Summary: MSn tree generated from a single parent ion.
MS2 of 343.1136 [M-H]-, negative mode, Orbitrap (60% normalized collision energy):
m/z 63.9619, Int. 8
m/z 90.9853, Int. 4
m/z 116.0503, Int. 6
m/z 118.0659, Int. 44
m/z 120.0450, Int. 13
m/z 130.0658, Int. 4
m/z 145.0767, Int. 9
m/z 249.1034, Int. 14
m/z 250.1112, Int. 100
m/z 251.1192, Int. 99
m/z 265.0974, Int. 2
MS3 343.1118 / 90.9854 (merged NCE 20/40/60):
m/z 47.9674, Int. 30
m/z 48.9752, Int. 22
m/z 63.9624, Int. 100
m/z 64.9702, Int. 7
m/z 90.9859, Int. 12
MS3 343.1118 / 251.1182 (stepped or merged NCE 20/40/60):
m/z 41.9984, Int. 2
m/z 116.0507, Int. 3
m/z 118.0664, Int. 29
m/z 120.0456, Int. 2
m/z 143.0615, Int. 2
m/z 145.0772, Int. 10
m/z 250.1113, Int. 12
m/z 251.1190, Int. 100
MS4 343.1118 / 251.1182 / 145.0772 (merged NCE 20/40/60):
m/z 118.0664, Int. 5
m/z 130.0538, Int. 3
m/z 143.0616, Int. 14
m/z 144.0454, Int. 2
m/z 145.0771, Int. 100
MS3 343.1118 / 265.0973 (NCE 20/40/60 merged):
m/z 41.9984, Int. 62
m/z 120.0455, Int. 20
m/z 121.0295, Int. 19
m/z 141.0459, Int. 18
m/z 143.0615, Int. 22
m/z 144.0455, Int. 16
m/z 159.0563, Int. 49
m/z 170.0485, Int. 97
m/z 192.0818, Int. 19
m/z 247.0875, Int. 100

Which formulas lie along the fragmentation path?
C18H19N2O3S-, minus C16H16N2O gives C2H3O2S-
C18H19N2O3S-, minus C2H4O2S gives C16H15N2O-, minus C7H6O gives C9H9N2-
{"formula": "C18H20N2O3S", "smiles": "CCS(=O)(=O)Nc1ccc2c(c1)CN(C(=O)c1ccccc1)CC2"}
